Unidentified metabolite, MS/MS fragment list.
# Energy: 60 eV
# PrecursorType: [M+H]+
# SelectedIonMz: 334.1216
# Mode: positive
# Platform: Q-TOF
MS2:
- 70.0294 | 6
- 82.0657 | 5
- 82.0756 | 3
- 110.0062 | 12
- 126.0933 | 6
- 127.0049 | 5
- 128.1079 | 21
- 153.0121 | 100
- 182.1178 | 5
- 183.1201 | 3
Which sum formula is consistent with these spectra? C16H19N3O3S
Functional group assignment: amide, morpholine, thiophene, pyrimidine
Propose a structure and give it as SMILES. O=C(CCn1cnc2sccc2c1=O)N1CCOC2CCCC21
Can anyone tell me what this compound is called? 3-(3-{octahydrocyclopenta[b][1,4]oxazin-4-yl}-3-oxopropyl)-3H,4H-thieno[2,3-d]pyrimidin-4-one
